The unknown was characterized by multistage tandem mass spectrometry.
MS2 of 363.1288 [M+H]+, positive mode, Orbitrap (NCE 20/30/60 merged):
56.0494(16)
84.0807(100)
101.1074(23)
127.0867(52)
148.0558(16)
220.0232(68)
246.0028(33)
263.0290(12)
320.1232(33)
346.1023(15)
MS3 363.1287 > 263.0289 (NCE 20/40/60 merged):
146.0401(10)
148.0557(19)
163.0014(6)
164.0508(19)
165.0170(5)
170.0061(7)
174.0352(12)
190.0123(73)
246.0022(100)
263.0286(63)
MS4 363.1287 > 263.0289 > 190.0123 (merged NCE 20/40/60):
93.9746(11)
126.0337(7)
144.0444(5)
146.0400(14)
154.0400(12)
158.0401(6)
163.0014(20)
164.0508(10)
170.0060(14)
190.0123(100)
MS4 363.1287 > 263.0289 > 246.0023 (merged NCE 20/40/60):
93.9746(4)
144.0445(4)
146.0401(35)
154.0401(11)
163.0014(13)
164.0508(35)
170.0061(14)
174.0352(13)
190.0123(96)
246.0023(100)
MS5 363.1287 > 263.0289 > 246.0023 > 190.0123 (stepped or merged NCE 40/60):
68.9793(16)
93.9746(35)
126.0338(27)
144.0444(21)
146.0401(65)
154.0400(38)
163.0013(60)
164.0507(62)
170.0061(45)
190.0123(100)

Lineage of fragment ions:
C17H20FN4O2S+ -(C5H12N2)-> C12H8FN2O2S+ -(C2H3NO2)-> C10H5FNS+
C17H20FN4O2S+ -(C5H12N2)-> C12H8FN2O2S+ -(H3N)-> C12H5FNO2S+ -(C2O2)-> C10H5FNS+
{"formula": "C17H19FN4O2S", "class": "Organoheterocyclic compounds > Thiophenes > Thiophene carboxylic acids and derivatives", "smiles": "NC(=O)Nc1cc(-c2cccc(F)c2)sc1C(=O)NC1CCCNC1"}
